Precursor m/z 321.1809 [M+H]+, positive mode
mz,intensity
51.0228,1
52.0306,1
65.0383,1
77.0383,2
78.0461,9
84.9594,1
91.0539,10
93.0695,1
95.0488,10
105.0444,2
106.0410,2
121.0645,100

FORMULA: C17H24N2O4
DIAGNOSTIC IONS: 121.0645 = methoxybenzyl, 91.0539 = benzyl/tropylium
SMILES: O=C(C1CCCN1C(=O)COCc1ccc(OC)cc1)N(C)C
INSTRUMENT: Orbitrap ID-X
COLLISION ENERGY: NCE 60
